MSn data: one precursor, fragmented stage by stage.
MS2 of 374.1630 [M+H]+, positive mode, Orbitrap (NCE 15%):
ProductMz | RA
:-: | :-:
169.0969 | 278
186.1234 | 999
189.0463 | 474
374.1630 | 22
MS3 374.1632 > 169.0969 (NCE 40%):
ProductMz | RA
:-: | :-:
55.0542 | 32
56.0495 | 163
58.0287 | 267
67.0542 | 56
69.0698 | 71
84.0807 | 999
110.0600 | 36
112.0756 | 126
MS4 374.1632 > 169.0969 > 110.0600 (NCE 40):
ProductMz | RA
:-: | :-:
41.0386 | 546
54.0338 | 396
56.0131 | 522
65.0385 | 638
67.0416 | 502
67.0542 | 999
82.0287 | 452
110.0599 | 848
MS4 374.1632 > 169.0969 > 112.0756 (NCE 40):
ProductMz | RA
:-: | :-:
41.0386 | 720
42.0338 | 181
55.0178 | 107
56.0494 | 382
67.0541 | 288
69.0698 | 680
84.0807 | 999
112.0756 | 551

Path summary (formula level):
C20H25ClN3O2+ -(C12H12ClN)-> C8H13N2O2+ -(C2H5NO)-> C6H8NO+
C20H25ClN3O2+ -(C12H12ClN)-> C8H13N2O2+ -(C2H3NO)-> C6H10NO+
formula: C20H24ClN3O2
smiles: CNC(=O)C1CCCN(C(=O)NC(C)c2ccc(Cl)c3ccccc23)C1
